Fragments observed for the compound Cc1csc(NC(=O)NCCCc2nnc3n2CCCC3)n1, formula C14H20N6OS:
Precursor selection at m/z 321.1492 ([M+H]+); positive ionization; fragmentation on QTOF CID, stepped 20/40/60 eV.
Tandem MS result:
mz,intensity,formula
122.0716,181,C6H8N3+
136.0875,49,C7H10N3+
141.0121,45,C5H5N2OS+
150.1029,22,C8H12N3+
164.1185,412,C9H14N3+
181.1448,415,C9H17N4+
207.1242,999,C10H15N4O+
CCS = 174.6
